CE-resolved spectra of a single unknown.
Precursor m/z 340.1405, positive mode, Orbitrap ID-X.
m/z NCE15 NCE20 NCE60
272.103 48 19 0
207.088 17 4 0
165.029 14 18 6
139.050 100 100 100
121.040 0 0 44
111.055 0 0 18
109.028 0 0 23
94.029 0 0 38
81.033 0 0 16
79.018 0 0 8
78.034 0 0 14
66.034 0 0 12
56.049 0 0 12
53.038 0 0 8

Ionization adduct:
[M+H]+
Main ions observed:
272.103 C14H14N3O3+, 207.088 C9H11N4O2+, 165.029 C7H5N2O3+, 139.050 C6H7N2O2+, 121.040 C6H5N2O+, 111.055 C5H7N2O+, 109.028 C6H5O2+, 94.029 C5H4NO+
What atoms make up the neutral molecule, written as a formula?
C17H17N5O3
Which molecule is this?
N-(4-methylphenyl)-2-[5-(1H-pyrazol-1-ylmethyl)-2-furoyl]hydrazinecarboxamide
In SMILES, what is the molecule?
Cc1ccc(NC(=O)NNC(=O)c2ccc(Cn3cccn3)o2)cc1
